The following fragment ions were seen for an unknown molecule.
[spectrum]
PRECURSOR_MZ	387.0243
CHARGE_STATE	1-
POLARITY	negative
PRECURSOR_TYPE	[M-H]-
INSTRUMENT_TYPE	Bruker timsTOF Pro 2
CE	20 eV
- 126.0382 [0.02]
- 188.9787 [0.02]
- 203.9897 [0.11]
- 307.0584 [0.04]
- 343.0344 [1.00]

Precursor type [M-H]-; M(neutral) = 387.0243 + 1.0073 = 388.0316 Da.
For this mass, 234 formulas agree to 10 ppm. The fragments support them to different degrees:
C14H17N2O5PS2 -0.2 ppm, 100%
C12H13Cl2F3N4O3 -0.3 ppm, 100%
C15H17ClN2O4S2 -0.6 ppm, 100%
C13H13FN4O5S2 +1.1 ppm, 100%
Product-ion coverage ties C15H17ClN2O4S2 with C14H17N2O5PS2; formula assigned as C15H17ClN2O4S2 (-0.6 ppm, RDBE 8).
Assigned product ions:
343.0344 C14H16ClN2O2S2-, loss of carbon dioxide (CO2)
307.0584 C14H15N2O2S2-, loss of CHClO2
203.9897 C7H7ClNO2S-, loss of C8H9NO2S
Structural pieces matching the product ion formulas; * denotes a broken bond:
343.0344 *c1cc(S(=O)(=O)NCCc2sc(C)nc2C)cc(C)c1Cl
307.0584 *c1cc(S(=O)(=O)NCCc2sc(C)nc2C)cc(C)c1*
203.9897 *NS(=O)(=O)c1cc(*)c(Cl)c(C)c1
Formula C15H17ClN2O4S2 - structure Cc1cc(S(=O)(=O)NCCc2sc(C)nc2C)cc(C(=O)O)c1Cl.
